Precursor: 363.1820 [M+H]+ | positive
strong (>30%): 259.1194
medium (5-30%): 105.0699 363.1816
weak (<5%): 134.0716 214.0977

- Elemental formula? C21H22N4O2
- Which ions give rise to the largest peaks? 259.1194 C13H15N4O2+, 134.0716 C7H8N3+, 105.0699 C8H9+
- Annotated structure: CC(c1ccccc1)n1c(NC(=O)C2CCCC(=O)N2)nc2ccccc21
- MS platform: Bruker timsTOF Pro 2
- CE: 20 eV
- CCS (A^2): 181.6
